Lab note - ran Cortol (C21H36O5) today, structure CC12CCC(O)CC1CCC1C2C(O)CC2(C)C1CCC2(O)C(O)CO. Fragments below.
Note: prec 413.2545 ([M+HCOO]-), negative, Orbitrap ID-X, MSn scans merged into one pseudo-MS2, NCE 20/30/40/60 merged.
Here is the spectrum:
mz: 44.998 relInt: 1.00,
mz: 413.252 relInt: 0.37,
mz: 367.247 relInt: 0.09 annotation: C21H35O5-
